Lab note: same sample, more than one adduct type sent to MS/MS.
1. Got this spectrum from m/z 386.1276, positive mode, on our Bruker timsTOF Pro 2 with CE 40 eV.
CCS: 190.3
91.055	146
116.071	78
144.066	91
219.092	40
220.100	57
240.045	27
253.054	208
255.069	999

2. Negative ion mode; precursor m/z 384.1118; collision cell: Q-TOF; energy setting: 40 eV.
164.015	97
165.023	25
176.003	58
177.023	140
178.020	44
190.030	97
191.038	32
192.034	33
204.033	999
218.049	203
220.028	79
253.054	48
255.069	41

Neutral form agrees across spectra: 385.1203 from 386.1276 as [M+H]+; 385.1191 from 384.1118 as [M-H]-.
Question: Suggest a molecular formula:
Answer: C20H20ClN3O3
Question: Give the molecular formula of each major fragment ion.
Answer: from the [M-H]- precursor, 220.028 C10H7ClN3O-, 218.049 C11H9ClN3-, 204.033 C10H7ClN3-, 177.023 C9H6ClN2-, 176.003 C8H3ClN3-
Question: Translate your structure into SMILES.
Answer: O=C(O)C1COCCN1Cc1nc2cc(Cl)ccc2n1Cc1ccccc1
Question: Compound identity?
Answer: 4-[(1-benzyl-5-chloro-1H-1,3-benzodiazol-2-yl)methyl]morpholine-3-carboxylic acid
